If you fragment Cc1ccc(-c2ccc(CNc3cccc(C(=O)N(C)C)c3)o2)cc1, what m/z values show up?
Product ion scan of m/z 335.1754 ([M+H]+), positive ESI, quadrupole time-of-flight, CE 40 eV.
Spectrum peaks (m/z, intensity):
127.0550 20
128.0628 116
143.0869 26
171.0814 999
177.1031 60
CCS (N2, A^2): 179.7
